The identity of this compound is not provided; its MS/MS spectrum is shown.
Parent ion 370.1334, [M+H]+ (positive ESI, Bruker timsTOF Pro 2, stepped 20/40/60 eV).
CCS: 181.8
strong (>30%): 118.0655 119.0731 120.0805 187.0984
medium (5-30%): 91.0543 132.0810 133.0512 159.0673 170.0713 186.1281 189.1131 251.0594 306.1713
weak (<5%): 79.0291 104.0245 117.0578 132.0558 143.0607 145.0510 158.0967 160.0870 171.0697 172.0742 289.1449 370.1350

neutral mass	369.1259
precursor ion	C18H20N5O2S+
formula	C18H19N5O2S
smiles	N#Cc1nccnc1N1CCCC(S(=O)(=O)N2CCc3ccccc32)C1
name	3-[3-(2,3-dihydro-1H-indole-1-sulfonyl)piperidin-1-yl]pyrazine-2-carbonitrile
